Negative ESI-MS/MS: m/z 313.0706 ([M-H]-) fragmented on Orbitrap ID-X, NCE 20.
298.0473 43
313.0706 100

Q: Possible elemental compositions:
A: C12H23ClO3S2 (+0.5 ppm), C10H16F6O2S (+1.1 ppm), C10H19FN2O4S2 (+2.7 ppm), C9H15F5O6 (-3.2 ppm), C17H14O6 (-3.7 ppm); 36 CHNOPSFCl formulas within 5 ppm
Q: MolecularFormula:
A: C17H14O6
Q: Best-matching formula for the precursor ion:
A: C17H13O6-
Q: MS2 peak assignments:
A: 298.0473 C16H10O6-
Q: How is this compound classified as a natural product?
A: Shikimates and Phenylpropanoids > Isoflavonoids
Q: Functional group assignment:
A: phenol; methoxy; benzene ring
Q: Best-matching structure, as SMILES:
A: Oc1c(OC)c(O)cc2occ(-c3ccc(OC)cc3)c(=O)c12
Q: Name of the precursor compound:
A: Irisolidone
Q: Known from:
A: Pueraria montana, Iris tingitana and others
